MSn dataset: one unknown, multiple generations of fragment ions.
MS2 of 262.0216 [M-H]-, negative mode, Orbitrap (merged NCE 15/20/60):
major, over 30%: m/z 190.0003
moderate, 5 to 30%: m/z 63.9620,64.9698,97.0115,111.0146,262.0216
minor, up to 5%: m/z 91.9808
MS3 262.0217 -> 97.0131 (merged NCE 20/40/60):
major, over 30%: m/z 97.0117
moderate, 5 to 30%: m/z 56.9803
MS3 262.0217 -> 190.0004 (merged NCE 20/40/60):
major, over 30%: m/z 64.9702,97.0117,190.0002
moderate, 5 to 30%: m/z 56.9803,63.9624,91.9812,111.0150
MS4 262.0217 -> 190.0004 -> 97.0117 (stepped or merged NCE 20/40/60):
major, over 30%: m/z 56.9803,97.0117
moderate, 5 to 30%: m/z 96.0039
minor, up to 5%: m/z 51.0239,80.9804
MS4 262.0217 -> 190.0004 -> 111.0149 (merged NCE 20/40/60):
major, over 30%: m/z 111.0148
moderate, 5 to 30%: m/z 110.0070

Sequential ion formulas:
C9H12NO4S2- -(C3H4O2)-> C6H8NO2S2- -(CH3NO2S)-> C5H5S-
What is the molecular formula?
C9H13NO4S2
Output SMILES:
Cc1ccc(S(=O)(=O)N(C)CCC(=O)O)s1
